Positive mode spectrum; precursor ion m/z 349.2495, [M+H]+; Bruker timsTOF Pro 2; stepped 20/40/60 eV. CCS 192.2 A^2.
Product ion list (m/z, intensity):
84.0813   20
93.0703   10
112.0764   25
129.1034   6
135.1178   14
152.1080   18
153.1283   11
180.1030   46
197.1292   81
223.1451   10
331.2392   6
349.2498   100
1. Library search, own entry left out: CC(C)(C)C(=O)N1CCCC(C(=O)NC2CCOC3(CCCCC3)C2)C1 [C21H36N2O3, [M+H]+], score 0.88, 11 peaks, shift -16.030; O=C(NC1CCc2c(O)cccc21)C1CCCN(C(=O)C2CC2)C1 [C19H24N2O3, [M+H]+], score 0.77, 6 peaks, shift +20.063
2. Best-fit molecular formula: C20H32N2O3
3. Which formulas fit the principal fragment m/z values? 197.1292 C10H17N2O2+; 180.1030 C10H14NO2+; 152.1080 C9H14NO+; 112.0764 C6H10NO+; 84.0813 C5H10N+
4. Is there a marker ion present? 84.0813 = tetrahydropyridinium (piperidine type)
5. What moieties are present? amide, piperidine
6. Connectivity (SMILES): O=C(NC1CCOC2(CCCCC2)C1)C1CCCN(C(=O)C2CC2)C1
